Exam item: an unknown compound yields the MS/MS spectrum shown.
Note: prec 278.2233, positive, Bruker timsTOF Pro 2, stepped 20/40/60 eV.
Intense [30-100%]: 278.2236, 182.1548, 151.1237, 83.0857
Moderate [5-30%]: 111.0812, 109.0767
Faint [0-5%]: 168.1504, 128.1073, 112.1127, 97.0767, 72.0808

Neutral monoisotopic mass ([M+H]+): 278.2233 - 1.0073 = 277.2160 Da
10 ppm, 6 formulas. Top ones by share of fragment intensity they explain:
C13H28FN3O2 -1.9 ppm, 28%
C16H27N3O +2.2 ppm, 100%
C9H24FN9 +7.8 ppm, 31%
Alternative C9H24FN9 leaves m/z 182.1548 unexplained; C16H27N3O annotates it as C11H20NO+.
The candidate C16H27N3O wins on explained fragment intensity; error +2.2 ppm, RDBE 5.
What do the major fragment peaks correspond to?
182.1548 C11H20NO+, loss of C5H8N2
151.1237 C9H15N2+, loss of C7H13NO
111.0812 C7H11O+, loss of C9H17N3
109.0767 C6H9N2+, loss of C10H19NO
83.0857 C6H11+, loss of C10H17N3O
Matched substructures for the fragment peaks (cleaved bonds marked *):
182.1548 *CC(C)CNC(=O)C1CCCCC1
151.1237 *CC(C)Cn1nc(C)cc1C
111.0812 *C(=O)C1CCCCC1
109.0767 *Cn1nc(C)cc1C
Solution: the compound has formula C16H27N3O and SMILES Cc1cc(C)n(CC(C)CNC(=O)C2CCCCC2)n1.
